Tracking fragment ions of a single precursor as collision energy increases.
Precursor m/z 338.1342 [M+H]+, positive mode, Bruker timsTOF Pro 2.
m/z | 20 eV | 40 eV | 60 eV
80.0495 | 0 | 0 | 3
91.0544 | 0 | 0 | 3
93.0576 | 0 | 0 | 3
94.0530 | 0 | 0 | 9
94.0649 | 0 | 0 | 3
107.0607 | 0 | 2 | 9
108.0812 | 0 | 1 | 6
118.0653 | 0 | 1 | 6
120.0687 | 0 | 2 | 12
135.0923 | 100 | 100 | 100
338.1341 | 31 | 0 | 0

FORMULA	C16H20FN3O2S
SMILES	Cc1c(F)cccc1S(=O)(=O)N(C)Cc1cn2c(n1)CCCC2
